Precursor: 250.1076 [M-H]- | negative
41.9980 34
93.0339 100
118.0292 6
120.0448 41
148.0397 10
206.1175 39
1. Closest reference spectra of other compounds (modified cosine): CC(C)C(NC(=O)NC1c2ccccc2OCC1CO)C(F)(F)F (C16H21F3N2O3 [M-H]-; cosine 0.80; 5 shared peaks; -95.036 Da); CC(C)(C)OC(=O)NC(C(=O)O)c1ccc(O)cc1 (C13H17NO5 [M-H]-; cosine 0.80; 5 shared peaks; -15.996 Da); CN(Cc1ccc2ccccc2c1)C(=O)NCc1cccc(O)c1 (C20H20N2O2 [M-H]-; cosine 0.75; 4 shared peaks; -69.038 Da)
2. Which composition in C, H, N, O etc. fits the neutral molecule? C13H17NO4
3. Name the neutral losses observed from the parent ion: CO2 (carbon dioxide) to 206.1175
4. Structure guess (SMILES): CC(C)(C)C(=O)NC(C(=O)O)c1ccc(O)cc1
5. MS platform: Orbitrap ID-X
6. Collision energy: NCE 60%
